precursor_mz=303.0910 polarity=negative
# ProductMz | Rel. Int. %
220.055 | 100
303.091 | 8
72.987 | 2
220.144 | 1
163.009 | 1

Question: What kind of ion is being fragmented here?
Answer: [M-H]-
Question: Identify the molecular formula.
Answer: C14H16N4O2S
Question: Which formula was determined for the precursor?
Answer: C14H15N4O2S-
Question: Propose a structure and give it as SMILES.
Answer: COc1cccc(Cc2nnc(NC(=O)NC3CC3)s2)c1
Question: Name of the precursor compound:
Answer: 3-cyclopropyl-1-{5-[(3-methoxyphenyl)methyl]-1,3,4-thiadiazol-2-yl}urea
Question: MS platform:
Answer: Bruker timsTOF Pro 2
Question: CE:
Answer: 20 eV
Question: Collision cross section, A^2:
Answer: 180.1
